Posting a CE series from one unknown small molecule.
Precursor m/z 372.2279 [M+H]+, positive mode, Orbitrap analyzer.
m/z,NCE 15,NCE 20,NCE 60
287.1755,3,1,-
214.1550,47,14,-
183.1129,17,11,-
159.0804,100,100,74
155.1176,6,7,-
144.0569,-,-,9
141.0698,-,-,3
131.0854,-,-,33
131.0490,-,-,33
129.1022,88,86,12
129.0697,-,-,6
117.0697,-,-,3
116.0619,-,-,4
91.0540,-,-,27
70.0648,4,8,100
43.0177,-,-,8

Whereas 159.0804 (C11H11O+) is the most intense fragment under gentle conditions, 70.0648 (C4H8N+) prevails under harsh ones.
{"fragments": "214.1550 C10H20N3O2+; 183.1129 C9H15N2O2+; 159.0804 C11H11O+; 131.0854 C10H11+; 131.0490 C9H7O+; 129.1022 C6H13N2O+; 91.0540 C7H7+; 70.0648 C4H8N+", "formula": "C21H29N3O3", "smiles": "CCc1oc2ccccc2c1CN(C)C(=O)C1CCCN1C(=O)NC(C)C"}
